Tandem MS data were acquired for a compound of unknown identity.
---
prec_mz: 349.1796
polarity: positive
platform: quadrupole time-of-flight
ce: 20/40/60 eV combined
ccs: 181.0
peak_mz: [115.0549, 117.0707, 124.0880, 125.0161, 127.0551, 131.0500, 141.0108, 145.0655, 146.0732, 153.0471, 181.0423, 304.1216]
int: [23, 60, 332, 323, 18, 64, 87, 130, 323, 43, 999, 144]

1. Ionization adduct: [M+H]+
2. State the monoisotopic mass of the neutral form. 348.1717
3. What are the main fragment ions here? 304.1216 C16H19ClN3O+; 181.0423 C10H10ClO+; 145.0655 C10H9O+; 141.0108 C7H6ClO+; 131.0500 C9H7O+; 125.0161 C7H6Cl+; 124.0880 C6H10N3+; 117.0707 C9H9+
4. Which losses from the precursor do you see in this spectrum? C2H7N (dimethylamine or ethylamine) to 304.1216
5. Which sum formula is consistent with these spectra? C18H25ClN4O
6. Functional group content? secondary amine; tertiary amine; benzene ring; pyrazole; aryl chloride
7. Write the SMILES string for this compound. CN(C)C(CNC1CCCOc2cc(Cl)ccc21)c1cnn(C)c1
8. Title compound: 8-chloro-N-[2-(dimethylamino)-2-(1-methyl-1H-pyrazol-4-yl)ethyl]-2,3,4,5-tetrahydro-1-benzoxepin-5-amine
